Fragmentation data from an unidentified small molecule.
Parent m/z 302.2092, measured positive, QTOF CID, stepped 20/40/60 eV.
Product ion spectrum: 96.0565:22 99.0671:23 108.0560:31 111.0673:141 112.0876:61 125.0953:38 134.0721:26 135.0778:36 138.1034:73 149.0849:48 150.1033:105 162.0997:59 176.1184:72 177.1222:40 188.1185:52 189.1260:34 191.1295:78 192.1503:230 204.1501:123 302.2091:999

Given [M+H]+, one obtains M = 302.2092 - 1.0073 = 301.2019 Da.
Mass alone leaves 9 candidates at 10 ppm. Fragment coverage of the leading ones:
C15H23N7 +1.4 ppm, 86%
C12H24FN7O -2.4 ppm, 62%
C19H27NO2 -7.5 ppm, 87%
Equal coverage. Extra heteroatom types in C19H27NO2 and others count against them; C15H23N7 stands (+1.4 ppm, RDBE 8).
Product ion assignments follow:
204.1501 C12H18N3+, loss of C3H6N4
192.1503 C11H18N3+, loss of C4H6N4
191.1295 C10H15N4+, loss of C5H9N3
188.1185 C11H14N3+, loss of C4H10N4
176.1184 C10H14N3+, loss of C5H10N4
150.1033 C8H12N3+, loss of C7H12N4
138.1034 C7H12N3+, loss of C8H12N4
112.0876 C5H10N3+, loss of C10H14N4
111.0673 C4H7N4+, loss of C11H17N3
Matched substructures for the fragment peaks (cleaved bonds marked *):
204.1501 *CC(c1nc(C(C)C)n[nH]1)C(C*)C1CC1
191.1295 *C1CN(c2ncnn2C)CC1C1CC1
176.1184 *C(c1nc(C(C)C)n[nH]1)C(*)C1CC1
138.1034 *CC(*)c1nc(C(C)C)n[nH]1
Here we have 5-[(3R,4R)-4-cyclopropyl-1-(1-methyl-1H-1,2,4-triazol-5-yl)pyrrolidin-3-yl]-3-(propan-2-yl)-1H-1,2,4-triazole, C15H23N7, whose SMILES is C1(C2CC2)CN(c2ncnn2C)CC1c1nc(C(C)C)n[nH]1.
